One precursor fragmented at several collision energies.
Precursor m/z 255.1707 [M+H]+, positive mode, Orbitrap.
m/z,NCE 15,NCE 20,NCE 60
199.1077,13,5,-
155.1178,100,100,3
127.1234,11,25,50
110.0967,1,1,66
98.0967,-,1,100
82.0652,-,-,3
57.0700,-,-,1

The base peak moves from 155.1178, C8H15N2O+, at the lowest energy to 98.0967, C6H12N+, at the highest.
fragments	199.1077 C9H15N2O3+; 155.1178 C8H15N2O+; 127.1234 C7H15N2+; 110.0967 C7H12N+; 98.0967 C6H12N+
formula	C13H22N2O3
smiles	CC(C)(C)OC(=O)N1CCCCC12CCNC2=O
